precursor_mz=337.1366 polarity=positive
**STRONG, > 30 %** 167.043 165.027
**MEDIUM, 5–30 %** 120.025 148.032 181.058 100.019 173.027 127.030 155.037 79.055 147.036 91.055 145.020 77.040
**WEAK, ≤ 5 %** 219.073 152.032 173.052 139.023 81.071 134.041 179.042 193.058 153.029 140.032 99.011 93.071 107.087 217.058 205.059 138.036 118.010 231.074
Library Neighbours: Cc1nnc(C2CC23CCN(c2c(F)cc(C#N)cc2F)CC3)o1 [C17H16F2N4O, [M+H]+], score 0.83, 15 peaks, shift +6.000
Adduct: [M+H]+
Candidate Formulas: C14H19F3N2O4 (-1.1 ppm), C17H18F2N2O3 (+2.3 ppm), C13H24ClF3O4 (-6.5 ppm), C22H18F2O (-9.7 ppm); 64 CHNOPSFCl formulas within 10 ppm
Formula: C17H18F2N2O3
Fragments: 181.058 C9H7F2N2+, 167.043 C8H5F2N2+, 165.027 C8H3F2N2+
Smiles: N#Cc1cc(F)c(N2CCC(C3CCC(C(=O)O)O3)CC2)c(F)c1
Instrument: Bruker timsTOF Pro 2
Collision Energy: 60 eV
Ccs: 170.0
